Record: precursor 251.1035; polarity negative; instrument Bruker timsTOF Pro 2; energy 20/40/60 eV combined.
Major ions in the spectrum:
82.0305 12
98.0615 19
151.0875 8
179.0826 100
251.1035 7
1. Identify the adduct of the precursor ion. [M-H]-
2. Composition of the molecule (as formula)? C12H16N2O4
3. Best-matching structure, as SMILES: Cc1ocnc1C(=O)N(CCC(=O)O)CC1CC1
